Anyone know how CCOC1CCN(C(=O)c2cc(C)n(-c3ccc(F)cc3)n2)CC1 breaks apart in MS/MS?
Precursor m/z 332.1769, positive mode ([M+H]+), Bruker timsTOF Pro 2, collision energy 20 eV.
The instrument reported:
> 30 %: 332.178 [C18H23FN3O2+], 203.062 [C11H8FN2O+], 286.135 [C16H17FN3O+]
5–30 %: 232.089 [C12H11FN3O+]
